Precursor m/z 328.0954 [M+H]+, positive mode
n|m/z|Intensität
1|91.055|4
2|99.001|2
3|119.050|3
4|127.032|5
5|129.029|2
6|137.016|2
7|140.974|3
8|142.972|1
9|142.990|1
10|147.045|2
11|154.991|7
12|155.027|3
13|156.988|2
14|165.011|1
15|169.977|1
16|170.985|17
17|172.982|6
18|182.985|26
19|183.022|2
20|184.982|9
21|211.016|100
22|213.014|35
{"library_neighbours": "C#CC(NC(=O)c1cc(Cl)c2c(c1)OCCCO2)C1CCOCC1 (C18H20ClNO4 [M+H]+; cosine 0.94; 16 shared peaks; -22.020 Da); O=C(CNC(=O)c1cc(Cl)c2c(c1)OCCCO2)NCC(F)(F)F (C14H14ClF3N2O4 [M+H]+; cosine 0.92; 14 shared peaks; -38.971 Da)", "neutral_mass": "327.0874", "formula": "C15H18ClNO5", "fragments": "211.016 C10H8ClO3+, 182.985 C8H4ClO3+, 170.985 C7H4ClO3+, 154.991 C7H4ClO2+, 140.974 C6H2ClO2+, 127.032 C7H8Cl+", "smiles": "COC(=O)C(C)(C)NC(=O)c1cc(Cl)c2c(c1)OCCCO2", "instrument": "Bruker timsTOF Pro 2", "collision_energy": "40 eV", "ccs": "176.7"}
